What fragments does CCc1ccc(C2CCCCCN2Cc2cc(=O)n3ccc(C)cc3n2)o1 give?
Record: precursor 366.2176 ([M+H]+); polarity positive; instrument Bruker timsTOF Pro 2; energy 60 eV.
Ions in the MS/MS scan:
30-100%	173.0717 / 145.0765 / 92.0496
5-30%	171.0794 / 160.0876 / 147.0913 / 133.0763 / 119.0607 / 109.0651 / 91.0544 / 79.0541
0-5%	161.0713 / 142.0775 / 135.0914 / 117.0702 / 115.0547 / 109.0757 / 105.0696 / 96.0447 / 77.0383
Collision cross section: 190.3
